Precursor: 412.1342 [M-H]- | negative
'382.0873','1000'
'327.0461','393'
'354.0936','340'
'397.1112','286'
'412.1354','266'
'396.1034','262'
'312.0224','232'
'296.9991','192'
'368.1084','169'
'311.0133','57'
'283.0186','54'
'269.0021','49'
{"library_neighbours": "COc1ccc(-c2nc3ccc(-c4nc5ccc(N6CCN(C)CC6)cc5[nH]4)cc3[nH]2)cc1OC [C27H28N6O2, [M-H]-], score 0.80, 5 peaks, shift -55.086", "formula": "C21H23N3O4S", "fragments": "382.0873 C19H16N3O4S-; 354.0936 C18H16N3O3S-; 327.0461 C16H11N2O4S-", "smiles": "COc1ccc(-c2csc3nc(CC(=O)N4CCCCC4)[nH]c(=O)c23)cc1OC", "name": "5-(3,4-dimethoxyphenyl)-2-[2-oxo-2-(piperidin-1-yl)ethyl]-3H,4H-thieno[2,3-d]pyrimidin-4-one", "instrument": "Bruker timsTOF Pro 2", "collision_energy": "40 eV", "ccs": "202.5"}
